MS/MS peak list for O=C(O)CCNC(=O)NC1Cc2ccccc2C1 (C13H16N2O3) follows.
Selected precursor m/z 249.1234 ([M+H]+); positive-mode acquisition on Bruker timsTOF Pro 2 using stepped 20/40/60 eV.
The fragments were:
90.055 Th / 1000 C3H8NO2+, 117.070 Th / 584 C9H9+, 115.055 Th / 380 C9H7+, 72.045 Th / 162 C3H6NO+, 231.114 Th / 94 C13H15N2O2+
Ion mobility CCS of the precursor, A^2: 155.2
